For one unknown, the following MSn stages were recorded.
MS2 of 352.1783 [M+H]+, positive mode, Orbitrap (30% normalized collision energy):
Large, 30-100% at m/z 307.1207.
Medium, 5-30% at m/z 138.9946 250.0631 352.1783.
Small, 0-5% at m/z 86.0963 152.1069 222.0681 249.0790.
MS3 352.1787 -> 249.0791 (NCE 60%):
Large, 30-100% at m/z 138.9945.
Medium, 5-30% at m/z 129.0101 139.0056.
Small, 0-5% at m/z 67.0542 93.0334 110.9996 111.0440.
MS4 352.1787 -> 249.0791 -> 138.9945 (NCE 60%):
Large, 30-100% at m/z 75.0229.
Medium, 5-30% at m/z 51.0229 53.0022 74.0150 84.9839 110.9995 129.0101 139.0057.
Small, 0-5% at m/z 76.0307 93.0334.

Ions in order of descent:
C18H27ClN3O2+ -(C5H13NO)-> C13H14ClN2O+ -(C6H10N2)-> C7H4ClO+
{"formula": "C18H26ClN3O2", "smiles": "C1CN(C(=O)c2ccccc2Cl)CCC1C(=O)NCCCN(C)C"}
